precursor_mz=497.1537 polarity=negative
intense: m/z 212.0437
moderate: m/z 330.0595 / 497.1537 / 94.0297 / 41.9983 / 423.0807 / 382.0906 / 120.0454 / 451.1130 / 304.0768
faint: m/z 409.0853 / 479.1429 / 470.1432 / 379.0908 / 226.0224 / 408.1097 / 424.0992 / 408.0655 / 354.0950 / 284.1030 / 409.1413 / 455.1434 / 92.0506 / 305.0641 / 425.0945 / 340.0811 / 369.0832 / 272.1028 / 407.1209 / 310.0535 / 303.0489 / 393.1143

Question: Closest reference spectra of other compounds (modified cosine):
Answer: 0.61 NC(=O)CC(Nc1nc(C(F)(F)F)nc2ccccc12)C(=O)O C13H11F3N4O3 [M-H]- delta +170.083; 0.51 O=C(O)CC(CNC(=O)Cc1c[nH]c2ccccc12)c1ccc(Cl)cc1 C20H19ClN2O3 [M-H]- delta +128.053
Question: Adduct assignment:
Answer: [M-H]-
Question: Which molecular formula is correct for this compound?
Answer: C24H21F3N6O3
Question: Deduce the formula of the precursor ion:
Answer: C24H20F3N6O3-
Question: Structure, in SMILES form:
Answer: c1c(-c2cccnc2)nn(-c2ccc(NC(=O)c3ccc(=O)n(CCOCC)c3)nc2)c1C(F)(F)F
Question: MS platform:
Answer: Orbitrap ID-X
Question: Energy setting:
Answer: NCE 45
